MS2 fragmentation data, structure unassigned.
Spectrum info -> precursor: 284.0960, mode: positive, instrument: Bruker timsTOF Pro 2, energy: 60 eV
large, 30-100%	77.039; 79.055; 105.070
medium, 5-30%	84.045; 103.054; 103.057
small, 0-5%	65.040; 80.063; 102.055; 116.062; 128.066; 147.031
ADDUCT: [M+H]+
FORMULA: C13H17NO4S
GROUPS: carboxylic acid; sulfonamide; benzene ring
SMILES: C=CCN(CC(=O)O)S(=O)(=O)c1ccc(C)c(C)c1
